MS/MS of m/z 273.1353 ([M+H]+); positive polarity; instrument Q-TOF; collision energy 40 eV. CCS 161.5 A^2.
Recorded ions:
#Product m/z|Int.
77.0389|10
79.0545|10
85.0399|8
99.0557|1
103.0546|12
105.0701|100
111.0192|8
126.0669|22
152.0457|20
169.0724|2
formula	C14H16N4O2
smiles	c1nc(NC(=O)NC(C)c2ccccc2)cc(OC)n1
